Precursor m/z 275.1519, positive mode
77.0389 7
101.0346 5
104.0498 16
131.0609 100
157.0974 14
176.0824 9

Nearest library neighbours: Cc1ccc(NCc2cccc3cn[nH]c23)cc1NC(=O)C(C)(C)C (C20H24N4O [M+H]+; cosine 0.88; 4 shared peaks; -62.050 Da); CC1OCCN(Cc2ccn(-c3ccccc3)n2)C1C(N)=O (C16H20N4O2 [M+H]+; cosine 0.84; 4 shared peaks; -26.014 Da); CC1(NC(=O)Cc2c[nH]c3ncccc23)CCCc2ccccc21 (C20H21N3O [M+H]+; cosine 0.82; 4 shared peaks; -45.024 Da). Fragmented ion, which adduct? [M+H]+. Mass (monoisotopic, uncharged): 274.1430. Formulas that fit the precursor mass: C13H23ClN2O2 (-0.7 ppm), C8H20F2N4O4 (-2.3 ppm), C9H21F3N4S (+2.6 ppm), C14H18N4O2 (+6.0 ppm), C19H18N2 (-8.7 ppm); 14 CHNOPSFCl formulas within 10 ppm. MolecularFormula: C14H18N4O2. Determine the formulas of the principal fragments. 176.0824 C9H10N3O+; 157.0974 C7H13N2O2+; 131.0609 C8H7N2+; 104.0498 C7H6N+; 77.0389 C6H5+. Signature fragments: 77.0389 = phenyl. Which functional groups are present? amide, imide, aniline nitrogen, nitrile, urea, benzene ring. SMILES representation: CC(C)CNC(=O)NC(=O)CNc1ccccc1C#N. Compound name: 1-{2-[(2-cyanophenyl)amino]acetyl}-3-(2-methylpropyl)urea. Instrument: Bruker timsTOF Pro 2. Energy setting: 20/40/60 eV combined. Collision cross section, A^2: 162.1.
